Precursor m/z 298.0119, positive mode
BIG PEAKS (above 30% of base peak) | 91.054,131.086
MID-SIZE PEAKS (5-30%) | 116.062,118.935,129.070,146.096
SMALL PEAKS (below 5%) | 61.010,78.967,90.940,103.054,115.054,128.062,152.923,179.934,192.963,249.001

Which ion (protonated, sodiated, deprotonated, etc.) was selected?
[M+H]+
What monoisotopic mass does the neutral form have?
297.0049
Determine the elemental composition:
C13H12ClNOS2
Contained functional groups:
benzene ring; aryl chloride
Q: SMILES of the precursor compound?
CC1c2ccccc2CCN1c1ssc(=O)c1Cl
Instrument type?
Orbitrap ID-X
CE:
NCE 60%
